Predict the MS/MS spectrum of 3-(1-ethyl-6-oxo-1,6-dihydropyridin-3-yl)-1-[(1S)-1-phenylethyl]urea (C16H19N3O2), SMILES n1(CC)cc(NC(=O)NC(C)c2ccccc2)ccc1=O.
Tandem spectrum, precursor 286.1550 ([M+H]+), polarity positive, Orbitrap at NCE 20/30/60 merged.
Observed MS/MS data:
strong (>30%): 165.0658 [C8H9N2O2+] 137.0344 [C6H5N2O2+] 286.1551 [C16H20N3O2+]
medium (5-30%): 111.0551 [C5H7N2O+] 105.0698 [C8H9+]
weak (<5%): 139.0865 [C7H11N2O+]
